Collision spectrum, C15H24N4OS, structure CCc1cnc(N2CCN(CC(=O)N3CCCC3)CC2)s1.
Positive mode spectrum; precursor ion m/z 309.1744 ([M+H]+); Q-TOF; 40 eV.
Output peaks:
210.107	27
181.080	14
169.070	4
167.065	10
155.065	100
153.049	5
141.049	5
140.041	3
131.046	3
129.049	57
128.053	3
87.027	2
84.081	4
82.065	43
80.050	14
Collision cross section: 176.5
